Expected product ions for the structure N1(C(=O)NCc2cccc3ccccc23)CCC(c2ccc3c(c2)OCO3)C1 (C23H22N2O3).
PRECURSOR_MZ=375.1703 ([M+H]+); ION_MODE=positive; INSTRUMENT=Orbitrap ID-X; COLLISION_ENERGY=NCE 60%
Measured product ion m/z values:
175.075 [3] C11H11O2+
149.023 [20]
145.064 [7] C10H9O+
141.069 [100] C11H9+
117.069 [37] C9H9+
115.054 [4] C9H7+
